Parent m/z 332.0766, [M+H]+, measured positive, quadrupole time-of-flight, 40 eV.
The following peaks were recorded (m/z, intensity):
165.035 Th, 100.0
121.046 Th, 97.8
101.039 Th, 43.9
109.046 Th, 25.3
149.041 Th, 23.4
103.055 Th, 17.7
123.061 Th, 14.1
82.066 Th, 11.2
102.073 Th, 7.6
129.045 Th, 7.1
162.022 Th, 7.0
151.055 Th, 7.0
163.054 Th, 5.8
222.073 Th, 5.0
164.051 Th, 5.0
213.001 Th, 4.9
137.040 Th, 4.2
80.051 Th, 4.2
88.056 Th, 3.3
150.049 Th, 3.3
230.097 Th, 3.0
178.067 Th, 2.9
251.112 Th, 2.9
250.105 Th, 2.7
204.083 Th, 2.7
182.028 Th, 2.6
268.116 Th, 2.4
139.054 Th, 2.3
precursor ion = C14H16F2NO4S+
fragments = 123.061 C8H8F+; 103.055 C5H8FO+; 102.073 C5H9FN+; 101.039 C8H5+; 82.066 C5H8N+
formula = C14H15F2NO4S
rdbe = 7
groups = alcohol, sulfonamide, benzene ring, pyrrolidine, furan, aryl fluoride
smiles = Cc1c(S(=O)(=O)N2CC(F)CC2CO)oc2ccc(F)cc12
